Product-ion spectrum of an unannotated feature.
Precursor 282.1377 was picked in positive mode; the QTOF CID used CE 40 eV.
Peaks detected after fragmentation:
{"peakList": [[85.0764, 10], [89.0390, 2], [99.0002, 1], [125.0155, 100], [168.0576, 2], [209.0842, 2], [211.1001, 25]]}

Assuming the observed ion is [M+H]+, M is 282.1377 - 1.0073 = 281.1304 Da.
Mass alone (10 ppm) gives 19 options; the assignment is C14H20ClN3O, error +3.3 ppm, RDBE 6.
My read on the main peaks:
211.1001 C11H16ClN2+, loss of C3H5NO
125.0155 C7H6Cl+, loss of C7H15N3O; chlorobenzyl
85.0764 C4H9N2+, loss of C10H12ClNO
Portions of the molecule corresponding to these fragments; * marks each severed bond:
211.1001 *N1CCN(Cc2cccc(Cl)c2)CC1
125.0155 *Cc1cccc(Cl)c1
85.0764 *N1CCN(*)CC1
Formula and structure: C14H20ClN3O; CC(N)C(=O)N1CCN(Cc2cccc(Cl)c2)CC1
